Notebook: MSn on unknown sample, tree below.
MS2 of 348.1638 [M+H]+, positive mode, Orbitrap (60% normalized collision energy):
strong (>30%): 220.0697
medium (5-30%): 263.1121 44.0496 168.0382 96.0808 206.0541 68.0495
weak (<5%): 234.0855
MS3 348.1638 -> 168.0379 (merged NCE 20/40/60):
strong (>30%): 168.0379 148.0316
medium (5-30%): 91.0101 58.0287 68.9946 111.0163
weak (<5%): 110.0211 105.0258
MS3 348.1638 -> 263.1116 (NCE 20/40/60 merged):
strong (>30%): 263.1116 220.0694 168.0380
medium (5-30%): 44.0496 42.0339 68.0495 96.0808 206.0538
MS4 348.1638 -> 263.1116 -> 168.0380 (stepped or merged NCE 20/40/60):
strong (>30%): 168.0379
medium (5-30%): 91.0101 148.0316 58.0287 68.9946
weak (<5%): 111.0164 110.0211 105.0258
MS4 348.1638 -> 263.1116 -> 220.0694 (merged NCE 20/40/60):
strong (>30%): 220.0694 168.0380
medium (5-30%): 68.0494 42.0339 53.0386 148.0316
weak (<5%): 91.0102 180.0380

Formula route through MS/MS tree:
C14H21F3N5O2+ -(C10H16N2O)-> C4H5F3N3O+
C14H21F3N5O2+ -(C4H7NO)-> C10H14F3N4O+ -(C6H9N)-> C4H5F3N3O+
C14H21F3N5O2+ -(C4H7NO)-> C10H14F3N4O+ -(C2H5N)-> C8H9F3N3O+
{"formula": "C14H20F3N5O2", "smiles": "Cn1c(C(F)(F)F)nn(C2CCN(CC(=O)NC3CC3)CC2)c1=O"}
